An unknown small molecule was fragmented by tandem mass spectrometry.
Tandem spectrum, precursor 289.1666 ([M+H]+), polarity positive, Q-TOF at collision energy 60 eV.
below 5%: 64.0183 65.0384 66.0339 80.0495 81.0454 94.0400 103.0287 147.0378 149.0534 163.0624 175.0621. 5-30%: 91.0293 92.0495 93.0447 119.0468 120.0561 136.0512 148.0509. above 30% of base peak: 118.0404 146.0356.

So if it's [M+H]+, the molecule itself is 289.1666 - 1.0073 = 288.1593 Da.
At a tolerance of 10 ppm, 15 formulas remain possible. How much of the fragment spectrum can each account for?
C8H20N10S 0.0 ppm, 61%
C15H20N4O2 +2.4 ppm, 97%
C13H25N2O3P -3.3 ppm, 92%
C14H25ClN2O2 -3.9 ppm, 78%
Consensus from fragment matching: C15H20N4O2 (+2.4 ppm error, RDBE 8).
Interpreting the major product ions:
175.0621 C8H7N4O+, loss of C7H14O
148.0509 C7H6N3O+, loss of C8H15NO
146.0356 C7H4N3O+, loss of C8H17NO
120.0561 C6H6N3+, loss of C9H15NO2
118.0404 C6H4N3+, loss of C9H17NO2
92.0495 C6H6N+, loss of C9H15N3O2
65.0384 C5H5+, loss of C10H16N4O2
It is N-[(oxolan-3-yl)methyl]-1-(propan-2-yl)-1H-pyrazolo[3,4-b]pyridine-5-carboxamide, C15H20N4O2; SMILES string CC(C)n1ncc2cc(C(=O)NCC3CCOC3)cnc21.
